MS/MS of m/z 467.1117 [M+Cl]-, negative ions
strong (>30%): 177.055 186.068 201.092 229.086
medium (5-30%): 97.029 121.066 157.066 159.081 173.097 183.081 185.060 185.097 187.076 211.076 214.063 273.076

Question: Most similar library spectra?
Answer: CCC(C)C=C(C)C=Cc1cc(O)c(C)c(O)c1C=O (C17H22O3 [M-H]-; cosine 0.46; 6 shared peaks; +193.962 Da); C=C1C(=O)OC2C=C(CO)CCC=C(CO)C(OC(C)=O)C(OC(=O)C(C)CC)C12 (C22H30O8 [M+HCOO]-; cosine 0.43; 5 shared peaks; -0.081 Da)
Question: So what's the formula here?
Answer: C22H24O9
Question: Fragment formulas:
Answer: 229.086 C14H13O3-, 211.076 C14H11O2-, 201.092 C13H13O2-, 187.076 C12H11O2-, 186.068 C12H10O2-, 185.060 C12H9O2-, 177.055 C10H9O3-, 173.097 C12H13O-
Question: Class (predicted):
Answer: Terpene lactones
Question: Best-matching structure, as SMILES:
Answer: C=C1C(=O)OC2C1C(OC(=O)C(=CC)COC(C)=O)C(O)C(C)=C1C(=O)C3OC3(C)C12
Question: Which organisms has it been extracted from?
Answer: Lasiolaena santosii
Question: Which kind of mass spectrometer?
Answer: Orbitrap ID-X, MSn scans merged into one pseudo-MS2
Question: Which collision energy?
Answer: NCE 15/20/40/60 merged
